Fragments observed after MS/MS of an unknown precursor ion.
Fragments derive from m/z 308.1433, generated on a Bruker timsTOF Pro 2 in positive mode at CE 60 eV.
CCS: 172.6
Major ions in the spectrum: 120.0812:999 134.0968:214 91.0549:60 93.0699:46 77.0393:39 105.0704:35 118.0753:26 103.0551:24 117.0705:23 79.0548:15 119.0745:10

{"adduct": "[M+H]+", "fragments": "134.0968 C9H12N+, 120.0812 C8H10N+, 91.0549 C7H7+", "formula": "C15H21N3O2S", "rdbe": "7", "smiles": "CN(c1cc(C)ccc1C)S(=O)(=O)c1cn(CC)c(C)n1", "name": "N-(2,5-dimethylphenyl)-1-ethyl-N,2-dimethyl-1H-imidazole-4-sulfonamide"}
